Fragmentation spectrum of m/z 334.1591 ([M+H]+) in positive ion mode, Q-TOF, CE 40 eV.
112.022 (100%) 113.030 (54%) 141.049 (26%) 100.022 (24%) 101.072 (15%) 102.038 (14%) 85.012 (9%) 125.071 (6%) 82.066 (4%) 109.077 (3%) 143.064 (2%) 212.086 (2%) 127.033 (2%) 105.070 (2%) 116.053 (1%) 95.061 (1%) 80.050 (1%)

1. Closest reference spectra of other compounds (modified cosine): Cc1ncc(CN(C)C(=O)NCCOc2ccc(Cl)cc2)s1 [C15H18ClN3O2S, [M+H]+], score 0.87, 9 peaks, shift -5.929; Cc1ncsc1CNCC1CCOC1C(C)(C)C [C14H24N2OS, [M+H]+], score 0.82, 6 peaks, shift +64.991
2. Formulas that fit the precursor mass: C13H26ClF2NO4 (-0.1 ppm), C12H26F2NO5P (+0.5 ppm), C15H17F2N7 (+1.4 ppm), C17H23N3O2S (+2.2 ppm); 47 CHNOPSFCl formulas within 10 ppm
3. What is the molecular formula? C17H23N3O2S
4. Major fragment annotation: 141.049 C6H9N2S+; 113.030 C5H7NS+; 112.022 C5H6NS+; 101.072 C4H9N2O+; 100.022 C4H6NS+
5. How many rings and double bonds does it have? 8
6. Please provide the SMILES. O=C(NCCOc1c(C)cccc1C)N(C)Cc1scnc1C
